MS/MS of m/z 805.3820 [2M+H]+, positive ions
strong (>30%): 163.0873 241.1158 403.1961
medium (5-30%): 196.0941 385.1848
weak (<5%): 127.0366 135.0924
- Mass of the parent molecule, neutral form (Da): 402.1867
- Molecular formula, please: C21H24F2N4O2
- Precursor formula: C42H49F4N8O4+
- Give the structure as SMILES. C1CCc2c(CC(=O)NC3CCCN(Cc4ccc(F)cc4F)C3=O)n[nH]c2C1
- Which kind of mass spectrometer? Bruker timsTOF Pro 2
- CE: 60 eV
- Collision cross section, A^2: 268.7
